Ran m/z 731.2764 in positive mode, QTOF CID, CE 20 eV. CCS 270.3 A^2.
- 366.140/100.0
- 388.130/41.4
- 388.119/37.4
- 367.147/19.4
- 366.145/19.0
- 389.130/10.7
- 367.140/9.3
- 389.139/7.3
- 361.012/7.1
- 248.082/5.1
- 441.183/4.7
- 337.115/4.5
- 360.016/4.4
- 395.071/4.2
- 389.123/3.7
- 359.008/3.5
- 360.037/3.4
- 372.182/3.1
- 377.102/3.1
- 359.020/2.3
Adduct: [2M+H]+
Formula: C18H18F3N3O2
Fragments: 337.115 C17H16F3N2O2+, 248.082 C15H10N3O+
Smiles: CN(C(=O)c1ccc(=O)n(-c2ccccc2F)n1)C1CCC(F)(F)CC1
